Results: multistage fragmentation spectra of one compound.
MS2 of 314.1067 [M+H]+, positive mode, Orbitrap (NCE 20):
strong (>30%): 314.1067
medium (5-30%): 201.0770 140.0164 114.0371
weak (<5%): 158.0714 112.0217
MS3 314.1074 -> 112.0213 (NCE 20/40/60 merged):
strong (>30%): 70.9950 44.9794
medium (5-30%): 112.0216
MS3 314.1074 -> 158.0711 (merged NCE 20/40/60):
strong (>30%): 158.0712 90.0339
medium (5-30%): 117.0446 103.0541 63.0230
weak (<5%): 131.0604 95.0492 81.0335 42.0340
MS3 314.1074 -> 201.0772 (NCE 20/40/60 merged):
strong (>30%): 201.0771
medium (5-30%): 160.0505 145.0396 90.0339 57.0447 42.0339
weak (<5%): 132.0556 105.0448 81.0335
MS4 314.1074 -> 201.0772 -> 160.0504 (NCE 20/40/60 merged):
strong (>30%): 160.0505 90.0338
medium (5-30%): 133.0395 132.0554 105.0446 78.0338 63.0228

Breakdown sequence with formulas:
C15H16N5OS+ -(C10H10N4O)-> C5H6NS+
C15H16N5OS+ -(C6H8N2OS)-> C9H8N3+
C15H16N5OS+ -(C5H7NS)-> C10H9N4O+ -(C2H3N)-> C8H6N3O+
1. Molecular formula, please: C15H15N5OS
2. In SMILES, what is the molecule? Cc1nc(-c2cccc(NC(=O)c3sc(C)nc3C)c2)n[nH]1
